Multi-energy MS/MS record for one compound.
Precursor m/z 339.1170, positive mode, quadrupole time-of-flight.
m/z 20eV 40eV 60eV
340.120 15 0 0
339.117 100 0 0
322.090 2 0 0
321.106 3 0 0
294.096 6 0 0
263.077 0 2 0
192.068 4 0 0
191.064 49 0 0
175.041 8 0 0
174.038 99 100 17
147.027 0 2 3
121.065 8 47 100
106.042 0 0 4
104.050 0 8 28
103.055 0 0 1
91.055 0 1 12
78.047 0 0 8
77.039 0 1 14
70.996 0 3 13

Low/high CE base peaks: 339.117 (C19H19N2O2S+) / 121.065 (C8H9O+).
1. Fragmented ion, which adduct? [M+H]+
2. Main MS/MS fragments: 191.064 C10H11N2S+, 174.038 C10H8NS+, 121.065 C8H9O+, 104.050 C7H6N+, 91.055 C7H7+, 77.039 C6H5+
3. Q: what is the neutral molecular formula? C19H18N2O2S
4. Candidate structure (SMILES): c1(OC)ccc(CC(=O)NCc2csc(-c3ccccc3)n2)cc1
